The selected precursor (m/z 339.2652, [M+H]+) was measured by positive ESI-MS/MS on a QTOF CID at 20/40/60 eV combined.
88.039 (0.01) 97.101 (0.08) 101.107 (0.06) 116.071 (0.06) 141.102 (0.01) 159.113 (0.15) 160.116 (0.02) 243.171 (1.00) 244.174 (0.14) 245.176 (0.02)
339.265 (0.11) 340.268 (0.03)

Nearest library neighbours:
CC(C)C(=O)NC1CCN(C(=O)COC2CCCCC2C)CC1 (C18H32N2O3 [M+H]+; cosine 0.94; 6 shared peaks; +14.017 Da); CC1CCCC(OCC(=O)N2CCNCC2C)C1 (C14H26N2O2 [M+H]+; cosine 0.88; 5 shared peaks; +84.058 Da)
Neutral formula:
C19H34N2O3
Structure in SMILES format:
C1CCC(C)C(OCC(=O)N2CCCN(C(=O)C(C)(C)C)CC2)C1
Proposed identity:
2,2-dimethyl-1-(4-{2-[(2-methylcyclohexyl)oxy]acetyl}-1,4-diazepan-1-yl)propan-1-one
